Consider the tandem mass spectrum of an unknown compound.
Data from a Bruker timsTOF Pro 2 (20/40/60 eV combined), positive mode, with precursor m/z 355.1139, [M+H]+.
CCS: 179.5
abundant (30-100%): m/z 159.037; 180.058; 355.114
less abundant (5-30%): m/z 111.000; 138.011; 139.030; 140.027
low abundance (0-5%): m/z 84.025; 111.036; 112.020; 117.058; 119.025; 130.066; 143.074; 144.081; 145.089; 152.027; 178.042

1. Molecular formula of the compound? C16H17ClF2N4O
2. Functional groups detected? amide; aniline nitrogen; benzene ring; pyrrolidine; pyrazole; aryl chloride
3. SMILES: O=C(NC1CCN(c2ccc(Cl)cc2)C1)c1ccnn1CC(F)F
